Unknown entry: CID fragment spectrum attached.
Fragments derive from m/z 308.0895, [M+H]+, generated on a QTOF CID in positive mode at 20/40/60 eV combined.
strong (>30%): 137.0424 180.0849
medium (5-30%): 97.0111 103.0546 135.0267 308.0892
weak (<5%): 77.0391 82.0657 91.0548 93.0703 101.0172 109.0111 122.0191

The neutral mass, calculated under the [M+H]+ assumption, is 308.0895 - 1.0073 = 307.0822 Da.
Formula: C14H17N3OS2, +3.0 ppm, RDBE 8 (one of 57 candidates at 10 ppm).
Annotated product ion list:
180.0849 C10H14NS+, loss of C4H4N2OS
137.0424 C8H9S+, loss of C6H9N3OS
135.0267 C8H7S+, loss of C6H11N3OS
101.0172 C3H5N2S+, loss of C11H13NOS
97.0111 C5H5S+, loss of C9H13N3OS
Here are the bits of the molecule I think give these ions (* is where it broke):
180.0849 *C(C)N1CCCC1c1ccsc1
137.0424 *CCCC(*)c1ccsc1
135.0267 *CCCC(*)c1ccsc1
101.0172 *Nc1nccs1
ID: C(=O)(Nc1nccs1)C(C)N1CCCC1c1ccsc1  FORMULA: C14H17N3OS2
